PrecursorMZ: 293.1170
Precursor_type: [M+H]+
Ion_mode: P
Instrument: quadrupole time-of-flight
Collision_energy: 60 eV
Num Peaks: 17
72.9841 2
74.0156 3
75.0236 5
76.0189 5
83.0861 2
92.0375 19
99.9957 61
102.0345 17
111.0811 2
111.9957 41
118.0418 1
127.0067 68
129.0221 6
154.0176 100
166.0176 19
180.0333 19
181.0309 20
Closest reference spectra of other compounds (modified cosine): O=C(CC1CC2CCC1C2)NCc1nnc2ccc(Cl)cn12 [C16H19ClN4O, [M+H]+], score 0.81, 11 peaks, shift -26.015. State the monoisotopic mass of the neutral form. 292.1091. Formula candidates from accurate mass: C7H16F4N6S (+1.4 ppm), C14H17ClN4O (+2.2 ppm), C9H17ClF4N4 (+6.6 ppm); 40 CHNOPSFCl formulas within 10 ppm. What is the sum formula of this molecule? C14H17ClN4O. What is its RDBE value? 8. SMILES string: C=C(C)CC(C)C(=O)NCc1nnc2c(Cl)cccn12.
